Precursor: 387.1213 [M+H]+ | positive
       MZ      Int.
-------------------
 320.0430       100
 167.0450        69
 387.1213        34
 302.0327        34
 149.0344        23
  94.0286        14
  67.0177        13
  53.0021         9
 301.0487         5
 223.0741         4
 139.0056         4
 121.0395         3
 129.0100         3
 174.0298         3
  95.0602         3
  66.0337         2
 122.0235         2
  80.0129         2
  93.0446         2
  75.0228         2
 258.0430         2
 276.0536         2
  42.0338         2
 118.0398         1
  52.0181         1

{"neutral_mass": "386.1146", "candidate_formulas": "C9H16F6N6O4 (+0.8 ppm), C19H19ClN4O3 (-1.4 ppm), C20H14N6O3 (+3.3 ppm); 77 CHNOPSFCl formulas within 5 ppm", "formula": "C19H19ClN4O3", "groups": "amide; benzene ring; pyrimidine; aryl chloride", "smiles": "Cn1cc(C(=O)NC2CCCC2)c2[nH]c(=O)n(-c3ccc(Cl)cc3)c(=O)c21", "instrument": "Orbitrap ID-X, MSn scans merged into one pseudo-MS2", "collision_energy": "merged NCE 20/30/40/60"}
